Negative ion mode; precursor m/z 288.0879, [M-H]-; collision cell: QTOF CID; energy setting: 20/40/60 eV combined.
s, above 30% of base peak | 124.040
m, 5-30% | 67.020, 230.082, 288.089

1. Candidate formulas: C15H15NO5 (+0.5 ppm), C9H20ClNO7 (+8.1 ppm), C13H14F3NO3 (+9.0 ppm), C14H16N3O2P (-9.8 ppm); 35 CHNOPSFCl formulas within 10 ppm
2. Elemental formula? C15H15NO5
3. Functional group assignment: carboxylic acid, amide, benzene ring, furan
4. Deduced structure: CN(Cc1ccc(OCC(=O)O)cc1)C(=O)c1ccco1
